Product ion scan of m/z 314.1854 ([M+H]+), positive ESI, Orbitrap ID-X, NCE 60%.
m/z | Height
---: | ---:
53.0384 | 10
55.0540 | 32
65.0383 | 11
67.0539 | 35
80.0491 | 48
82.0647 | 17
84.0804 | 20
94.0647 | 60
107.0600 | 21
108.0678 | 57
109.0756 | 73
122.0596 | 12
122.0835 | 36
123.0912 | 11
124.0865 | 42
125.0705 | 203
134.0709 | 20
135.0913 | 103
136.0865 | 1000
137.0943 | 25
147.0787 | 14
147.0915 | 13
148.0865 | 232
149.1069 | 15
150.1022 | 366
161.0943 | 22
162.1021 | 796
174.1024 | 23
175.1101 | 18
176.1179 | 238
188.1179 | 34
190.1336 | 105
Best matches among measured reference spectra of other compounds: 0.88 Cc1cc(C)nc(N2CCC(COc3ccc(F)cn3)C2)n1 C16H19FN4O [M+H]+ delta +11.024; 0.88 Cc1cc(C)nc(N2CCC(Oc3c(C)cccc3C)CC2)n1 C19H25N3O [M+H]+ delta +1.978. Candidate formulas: C13H24ClN7 (-0.2 ppm), C8H21F2N9O2 (-1.6 ppm), C18H23N3O2 (-2.9 ppm); 13 CHNOPSFCl formulas within 5 ppm. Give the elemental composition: C18H23N3O2. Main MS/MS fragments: 190.1336 C11H16N3+, 176.1179 C10H14N3+, 162.1021 C9H12N3+, 150.1022 C8H12N3+, 148.0865 C8H10N3+, 136.0865 C7H10N3+, 135.0913 C8H11N2+, 109.0756 C6H9N2+. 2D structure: COc1ccc(OC2CCN(c3ncc(C)c(C)n3)CC2)cc1.
